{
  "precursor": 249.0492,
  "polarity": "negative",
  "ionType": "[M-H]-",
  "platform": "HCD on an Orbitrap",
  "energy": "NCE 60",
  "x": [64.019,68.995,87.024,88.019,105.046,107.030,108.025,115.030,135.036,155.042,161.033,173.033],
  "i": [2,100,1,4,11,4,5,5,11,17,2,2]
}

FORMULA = C9H9F3N2O3
SMILES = O=C(O)Cn1nc(C(F)(F)F)c2c1CCOC2
